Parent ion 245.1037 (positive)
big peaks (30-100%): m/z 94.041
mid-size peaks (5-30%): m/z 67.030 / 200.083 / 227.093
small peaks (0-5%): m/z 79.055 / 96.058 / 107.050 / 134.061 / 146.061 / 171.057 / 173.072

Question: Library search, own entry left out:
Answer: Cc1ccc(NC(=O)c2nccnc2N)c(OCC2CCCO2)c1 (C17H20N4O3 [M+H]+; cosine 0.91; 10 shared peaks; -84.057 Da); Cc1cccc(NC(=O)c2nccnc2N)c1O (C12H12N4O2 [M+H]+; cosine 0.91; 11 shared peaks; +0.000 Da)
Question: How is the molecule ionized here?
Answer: [M+H]+
Question: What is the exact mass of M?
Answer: 244.0960
Question: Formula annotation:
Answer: C12H12N4O2
Question: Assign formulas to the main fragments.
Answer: 227.093 C12H11N4O+, 200.083 C11H10N3O+, 94.041 C4H4N3+
Question: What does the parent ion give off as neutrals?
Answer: H2O (water) to 227.093; CH3NO (formamide (or NH3 + CO)) to 200.083
Question: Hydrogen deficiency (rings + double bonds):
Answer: 9
Question: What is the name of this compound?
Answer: 3-amino-N-(2-hydroxy-4-methylphenyl)pyrazine-2-carboxamide
Question: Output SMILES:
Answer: Cc1ccc(NC(=O)c2nccnc2N)c(O)c1
Question: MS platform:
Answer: Bruker timsTOF Pro 2
Question: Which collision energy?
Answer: 40 eV
Question: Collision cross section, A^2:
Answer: 160.1
